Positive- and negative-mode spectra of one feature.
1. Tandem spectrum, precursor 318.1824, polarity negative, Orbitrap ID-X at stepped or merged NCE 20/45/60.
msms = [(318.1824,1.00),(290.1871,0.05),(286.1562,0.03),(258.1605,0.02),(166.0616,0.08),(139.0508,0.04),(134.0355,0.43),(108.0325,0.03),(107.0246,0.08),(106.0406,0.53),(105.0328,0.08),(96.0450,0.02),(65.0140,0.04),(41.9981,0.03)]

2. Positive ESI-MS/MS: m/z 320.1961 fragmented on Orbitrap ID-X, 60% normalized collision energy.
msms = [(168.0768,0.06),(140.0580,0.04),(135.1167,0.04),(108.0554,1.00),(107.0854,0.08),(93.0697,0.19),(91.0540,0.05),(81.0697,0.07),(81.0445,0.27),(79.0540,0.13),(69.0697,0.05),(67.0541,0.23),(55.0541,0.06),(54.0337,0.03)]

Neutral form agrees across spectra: 319.1897 from 318.1824 as [M-H]-, 319.1888 from 320.1961 as [M+H]+.
- What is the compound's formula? C17H25N3O3
- Determine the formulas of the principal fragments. from the [M+H]+ precursor, 108.0554 C5H6N3+, 93.0697 C7H9+, 81.0445 C4H5N2+, 79.0540 C6H7+, 67.0541 C5H7+
- Proposed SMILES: COC(=O)C1c2cn[nH]c2CN1C(=O)CCC1CCCCCC1
